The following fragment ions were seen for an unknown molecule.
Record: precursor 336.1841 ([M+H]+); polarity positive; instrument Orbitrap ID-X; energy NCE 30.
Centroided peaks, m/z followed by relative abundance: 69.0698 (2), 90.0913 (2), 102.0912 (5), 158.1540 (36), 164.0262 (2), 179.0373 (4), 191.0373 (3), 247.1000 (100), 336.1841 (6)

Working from [M+H]+: M = 336.1841 - 1.0073 = 335.1768 Da.
14 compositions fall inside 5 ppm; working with C18H26ClN3O (+1.1 ppm; RDBE 7).
Candidate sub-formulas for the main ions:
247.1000 C14H16ClN2+, loss of C4H11NO
179.0373 C9H8ClN2+, loss of C9H19NO
158.1540 C9H20NO+, loss of C9H7ClN2
102.0912 C5H12NO+, loss of C13H15ClN2
Assign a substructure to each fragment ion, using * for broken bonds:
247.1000 *CCCC(C)Nc1ccnc2cc(Cl)ccc12
179.0373 *Nc1ccnc2cc(Cl)ccc12
158.1540 *C(C)CCCN(CC)CCO
102.0912 *CN(CC)CCO
Any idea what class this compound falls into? Organoheterocyclic compounds > Quinolines and derivatives > Aminoquinolines and derivatives
Confirmed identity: Hydroxychloroquine, C18H26ClN3O, C(CC(C)Nc1ccnc2cc(Cl)ccc12)CN(CC)CCO
